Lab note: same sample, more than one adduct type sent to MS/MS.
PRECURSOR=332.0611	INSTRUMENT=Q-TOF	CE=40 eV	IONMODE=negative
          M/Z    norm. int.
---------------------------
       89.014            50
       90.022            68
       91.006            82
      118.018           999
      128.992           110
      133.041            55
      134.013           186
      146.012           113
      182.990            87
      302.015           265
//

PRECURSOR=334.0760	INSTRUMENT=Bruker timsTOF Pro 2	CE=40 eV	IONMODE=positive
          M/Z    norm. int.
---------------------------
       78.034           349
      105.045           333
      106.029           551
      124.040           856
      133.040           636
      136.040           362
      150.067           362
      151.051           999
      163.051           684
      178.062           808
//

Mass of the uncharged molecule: 333.0684 from 332.0611 as [M-H]-, 333.0687 from 334.0760 as [M+H]+.
Q: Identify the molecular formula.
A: C16H13ClFN3O2
Q: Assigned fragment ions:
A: from the [M-H]- precursor, 302.015 C14H6ClFN3O2-, 182.990 C8H3ClFNO-, 133.041 C7H5N2O-, 128.992 C6H3ClF-, 90.022 C5H2N2-
Q: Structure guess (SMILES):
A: Cc1noc2ncc(C(=O)NC(C)c3ccc(F)c(Cl)c3)cc12
